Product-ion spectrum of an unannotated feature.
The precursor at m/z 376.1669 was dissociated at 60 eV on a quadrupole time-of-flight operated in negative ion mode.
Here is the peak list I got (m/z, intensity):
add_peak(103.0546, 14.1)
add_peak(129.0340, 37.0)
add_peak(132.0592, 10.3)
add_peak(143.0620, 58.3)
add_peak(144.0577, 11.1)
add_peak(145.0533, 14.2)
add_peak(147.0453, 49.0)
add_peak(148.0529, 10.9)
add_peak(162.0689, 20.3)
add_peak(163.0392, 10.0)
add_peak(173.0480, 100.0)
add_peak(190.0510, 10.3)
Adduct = [M-H]-
Neutral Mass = 377.1739
Fragments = 147.0453 C9H7O2-, 143.0620 C9H7N2-, 129.0340 C9H5O-
Formula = C22H23N3O3
Smiles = COc1ccc(OC)c(C2CC2C(=O)NCc2ncc(-c3ccccc3)[nH]2)c1
